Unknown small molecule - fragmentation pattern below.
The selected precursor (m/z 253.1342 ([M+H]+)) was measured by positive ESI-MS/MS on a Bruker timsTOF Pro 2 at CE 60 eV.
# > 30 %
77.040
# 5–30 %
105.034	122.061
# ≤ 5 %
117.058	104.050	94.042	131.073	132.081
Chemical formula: C16H16N2O
Enter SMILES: O=C(Nc1ccc2c(c1)NCCC2)c1ccccc1
